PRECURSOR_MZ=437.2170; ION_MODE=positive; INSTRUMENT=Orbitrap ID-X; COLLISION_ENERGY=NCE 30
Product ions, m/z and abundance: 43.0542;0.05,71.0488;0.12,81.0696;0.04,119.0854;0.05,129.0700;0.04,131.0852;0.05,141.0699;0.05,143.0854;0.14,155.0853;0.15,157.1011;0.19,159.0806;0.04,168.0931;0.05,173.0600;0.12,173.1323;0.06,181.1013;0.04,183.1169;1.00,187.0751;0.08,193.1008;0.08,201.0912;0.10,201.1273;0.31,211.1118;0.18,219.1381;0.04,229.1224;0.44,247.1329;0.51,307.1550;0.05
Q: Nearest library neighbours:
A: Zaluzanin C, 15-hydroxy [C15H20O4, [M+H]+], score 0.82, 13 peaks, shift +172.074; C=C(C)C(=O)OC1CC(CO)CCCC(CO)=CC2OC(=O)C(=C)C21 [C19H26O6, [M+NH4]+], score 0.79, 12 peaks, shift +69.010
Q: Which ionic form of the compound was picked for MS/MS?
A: [M+H]+
Q: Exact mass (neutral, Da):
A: 436.2097
Q: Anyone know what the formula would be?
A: C23H32O8
Q: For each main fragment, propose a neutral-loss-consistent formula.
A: 247.1329 C15H19O3+; 229.1224 C15H17O2+; 201.0912 C13H13O2+; 173.0600 C11H9O2+; 71.0488 C4H7O+
Q: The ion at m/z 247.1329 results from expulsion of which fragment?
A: C8H14O5
Q: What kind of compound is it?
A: Lipids and lipid-like molecules > Prenol lipids > Terpene lactones
Q: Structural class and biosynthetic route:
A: Terpenoids > Sesquiterpenoids
Q: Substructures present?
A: ester, lactone
Q: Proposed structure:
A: CC(C)C(=O)OCC1=C(C(C)CCCOC(C)=O)C(OC(C)=O)C2C(=C)C(=O)OC2C1
Q: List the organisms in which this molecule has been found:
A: Eriophyllum lanatum
